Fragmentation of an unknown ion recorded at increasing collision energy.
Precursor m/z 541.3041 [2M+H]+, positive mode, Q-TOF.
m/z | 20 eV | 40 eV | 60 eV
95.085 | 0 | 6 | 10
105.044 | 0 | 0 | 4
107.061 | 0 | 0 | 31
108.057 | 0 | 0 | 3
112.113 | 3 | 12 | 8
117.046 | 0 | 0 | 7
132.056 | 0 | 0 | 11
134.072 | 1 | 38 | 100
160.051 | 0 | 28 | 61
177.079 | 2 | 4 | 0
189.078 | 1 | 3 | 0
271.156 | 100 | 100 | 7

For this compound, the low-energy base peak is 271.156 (C15H19N4O+) and the high-energy base peak is 134.072 (C7H8N3+).
- MS2 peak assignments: 271.156 C15H19N4O+, 160.051 C8H6N3O+, 134.072 C7H8N3+, 132.056 C7H6N3+, 112.113 C7H14N+, 107.061 C6H7N2+
- What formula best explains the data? C15H18N4O
- Connectivity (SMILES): CC1CC1C1CC1NC(=O)Nc1cnn2ccccc12
